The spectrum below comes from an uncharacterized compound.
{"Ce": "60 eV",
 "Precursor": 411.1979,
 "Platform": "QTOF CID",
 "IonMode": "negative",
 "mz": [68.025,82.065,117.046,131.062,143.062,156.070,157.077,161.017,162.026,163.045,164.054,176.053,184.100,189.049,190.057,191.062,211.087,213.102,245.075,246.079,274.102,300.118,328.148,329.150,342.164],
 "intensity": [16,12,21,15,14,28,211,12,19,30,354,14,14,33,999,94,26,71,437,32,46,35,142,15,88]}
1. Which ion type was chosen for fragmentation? [M-H]-
2. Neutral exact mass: 412.2045
3. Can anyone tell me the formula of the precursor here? C21H27N6OS-
4. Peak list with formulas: 342.164 C19H24N3OS-, 328.148 C18H22N3OS-, 300.118 C16H18N3OS-, 274.102 C14H16N3OS-, 245.075 C13H13N2OS-, 190.057 C10H10N2S-, 189.049 C10H9N2S-, 164.054 C9H10NS-
5. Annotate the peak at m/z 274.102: C14H16N3OS-
6. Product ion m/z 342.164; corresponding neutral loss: C2H3N3
7. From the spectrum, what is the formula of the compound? C21H28N6OS
8. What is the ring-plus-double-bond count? 11
9. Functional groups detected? amide, tertiary amine, nitrile, piperidine, thiophene
10. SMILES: N#Cc1c(NC(=O)CCN2CCCCC2Cn2ccnn2)sc2c1CCCCC2
